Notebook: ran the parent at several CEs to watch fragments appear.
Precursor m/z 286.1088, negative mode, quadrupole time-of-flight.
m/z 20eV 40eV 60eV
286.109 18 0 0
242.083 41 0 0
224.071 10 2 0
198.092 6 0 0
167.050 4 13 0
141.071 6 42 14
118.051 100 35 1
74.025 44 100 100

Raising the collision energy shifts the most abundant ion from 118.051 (C4H8NO3-) to 74.025 (C2H4NO2-).
Adduct: [M-H]-
Fragments: 242.083 C14H12NO3-; 224.071 C14H10NO2-; 167.050 C12H7O-; 141.071 C11H9-; 118.051 C4H8NO3-; 74.025 C2H4NO2-
Formula: C16H17NO4
Smiles: CC(O)C(NC(=O)Cc1cccc2ccccc12)C(=O)O
Name: 3-hydroxy-2-[2-(naphthalen-1-yl)acetamido]butanoic acid
